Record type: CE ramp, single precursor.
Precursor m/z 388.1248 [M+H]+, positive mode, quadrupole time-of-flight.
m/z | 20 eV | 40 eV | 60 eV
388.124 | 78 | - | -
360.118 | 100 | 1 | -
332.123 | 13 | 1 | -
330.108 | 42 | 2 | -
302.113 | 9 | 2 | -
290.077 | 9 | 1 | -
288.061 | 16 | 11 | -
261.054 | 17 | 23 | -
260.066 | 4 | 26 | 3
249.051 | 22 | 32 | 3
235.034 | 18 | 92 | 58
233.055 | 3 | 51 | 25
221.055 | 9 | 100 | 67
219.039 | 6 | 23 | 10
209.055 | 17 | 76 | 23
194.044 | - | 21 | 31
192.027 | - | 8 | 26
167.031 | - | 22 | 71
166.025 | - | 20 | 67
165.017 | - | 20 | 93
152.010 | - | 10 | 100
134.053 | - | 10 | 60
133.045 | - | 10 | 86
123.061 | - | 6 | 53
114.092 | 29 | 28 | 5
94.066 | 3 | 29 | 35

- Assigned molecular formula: C18H18FN5O2S
- Enter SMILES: Cc1sc(NC(=O)c2cn(CC3(C)COC3)nn2)nc1-c1ccc(F)cc1
